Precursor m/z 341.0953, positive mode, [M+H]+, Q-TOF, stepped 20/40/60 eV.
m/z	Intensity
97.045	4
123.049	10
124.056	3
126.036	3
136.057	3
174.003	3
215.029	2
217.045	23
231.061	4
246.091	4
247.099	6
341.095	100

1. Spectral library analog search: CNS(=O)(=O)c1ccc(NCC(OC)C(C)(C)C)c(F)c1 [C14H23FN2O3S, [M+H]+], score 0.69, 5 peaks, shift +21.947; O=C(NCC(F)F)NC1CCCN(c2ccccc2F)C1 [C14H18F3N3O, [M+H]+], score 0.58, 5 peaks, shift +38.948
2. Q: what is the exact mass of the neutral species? 340.0869
3. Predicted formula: C13H16F4N2O2S
4. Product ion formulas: 246.091 C12H12F4N+; 231.061 C9H12FN2O2S+; 174.003 C6H5FNO2S+; 124.056 C7H7FN+; 97.045 C6H6F+
5. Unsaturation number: 5
6. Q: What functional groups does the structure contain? aniline nitrogen; sulfonamide; benzene ring; piperidine; trifluoromethyl; aryl fluoride
7. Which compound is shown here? 3-fluoro-N-methyl-4-[3-(trifluoromethyl)piperidin-1-yl]benzene-1-sulfonamide
8. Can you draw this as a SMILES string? CNS(=O)(=O)c1ccc(N2CCCC(C(F)(F)F)C2)c(F)c1
